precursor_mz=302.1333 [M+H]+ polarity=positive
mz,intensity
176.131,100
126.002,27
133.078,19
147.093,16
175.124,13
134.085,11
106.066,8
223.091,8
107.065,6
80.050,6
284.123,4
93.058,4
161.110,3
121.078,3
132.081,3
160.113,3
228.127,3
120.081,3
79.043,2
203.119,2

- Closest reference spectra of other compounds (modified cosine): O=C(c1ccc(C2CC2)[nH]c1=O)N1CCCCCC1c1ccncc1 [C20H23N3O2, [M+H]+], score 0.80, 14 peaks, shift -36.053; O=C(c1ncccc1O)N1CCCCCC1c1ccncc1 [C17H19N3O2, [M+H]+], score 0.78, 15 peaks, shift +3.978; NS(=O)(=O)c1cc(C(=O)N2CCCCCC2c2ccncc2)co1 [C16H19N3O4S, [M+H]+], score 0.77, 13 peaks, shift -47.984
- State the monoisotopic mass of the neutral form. 301.1249
- Candidate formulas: C14H24NO2PS (-1.7 ppm), C16H19N3OS (+3.8 ppm), C15H21ClFNO2 (+5.1 ppm); 31 CHNOPSFCl formulas within 10 ppm
- What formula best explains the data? C16H19N3OS
- Fragment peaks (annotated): 176.131 C11H16N2+; 175.124 C11H15N2+; 147.093 C9H11N2+; 134.085 C8H10N2+; 126.002 C5H4NOS+
- What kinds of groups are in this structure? amide, pyridine, thiazole
- Putative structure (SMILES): Cc1nc(C(=O)N2CCCCCC2c2ccncc2)cs1
- Instrument: Bruker timsTOF Pro 2
- Energy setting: 40 eV
- CCS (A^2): 174.0
